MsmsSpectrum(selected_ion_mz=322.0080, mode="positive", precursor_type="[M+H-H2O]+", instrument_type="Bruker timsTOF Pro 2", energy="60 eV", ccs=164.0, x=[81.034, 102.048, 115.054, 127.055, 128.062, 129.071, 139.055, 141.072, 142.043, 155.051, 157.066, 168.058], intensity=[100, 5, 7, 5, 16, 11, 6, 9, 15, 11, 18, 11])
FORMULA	C14H14BrNO4
FRAGMENTS	81.034 C5H5O+
SMILES	O=C(COc1ccc(Br)cc1CO)NCc1ccco1
